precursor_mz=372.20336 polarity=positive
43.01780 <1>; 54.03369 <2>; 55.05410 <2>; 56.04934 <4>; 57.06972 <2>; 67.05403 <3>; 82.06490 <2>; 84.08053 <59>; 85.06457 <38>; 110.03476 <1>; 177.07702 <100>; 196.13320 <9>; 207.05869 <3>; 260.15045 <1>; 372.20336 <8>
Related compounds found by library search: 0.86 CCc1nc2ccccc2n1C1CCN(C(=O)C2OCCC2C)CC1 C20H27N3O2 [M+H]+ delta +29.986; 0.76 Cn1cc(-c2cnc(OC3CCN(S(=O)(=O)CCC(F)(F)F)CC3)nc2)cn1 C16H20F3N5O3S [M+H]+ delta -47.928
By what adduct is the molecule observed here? [M+H]+
Based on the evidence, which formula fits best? C19H25N5O3
Note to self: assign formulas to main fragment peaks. 196.13320 C11H18NO2+, 177.07702 C8H9N4O+, 85.06457 C5H9O+, 84.08053 C5H10N+, 67.05403 C5H7+, 56.04934 C3H6N+
Structure, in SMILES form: O=C(C1CCCCO1)N1CCC(COc2ccc3nnc(C4CC4)n3n2)C1
Which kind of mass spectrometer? Orbitrap ID-X
CE: 45% (normalized)
